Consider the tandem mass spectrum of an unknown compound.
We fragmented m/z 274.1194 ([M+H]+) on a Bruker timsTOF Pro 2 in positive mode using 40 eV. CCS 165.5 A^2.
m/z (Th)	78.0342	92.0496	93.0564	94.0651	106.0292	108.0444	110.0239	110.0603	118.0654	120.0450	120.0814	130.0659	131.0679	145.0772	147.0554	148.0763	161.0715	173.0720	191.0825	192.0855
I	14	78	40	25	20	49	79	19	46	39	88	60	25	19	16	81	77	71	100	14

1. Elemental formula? C14H15N3O3
2. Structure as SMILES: Cc1cc(C(=O)NC2CCOC2c2cccnc2)no1
